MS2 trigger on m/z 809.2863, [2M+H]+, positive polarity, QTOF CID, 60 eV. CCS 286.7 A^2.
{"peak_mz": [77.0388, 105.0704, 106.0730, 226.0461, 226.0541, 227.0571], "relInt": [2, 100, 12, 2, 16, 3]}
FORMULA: C20H24N2O5S
FRAGMENTS: 226.0541 C10H12NO3S+; 105.0704 C8H9+
SMILES: CCS(=O)(=O)NCc1ccc(C(=O)N(CC(=O)O)Cc2ccc(C)cc2)cc1
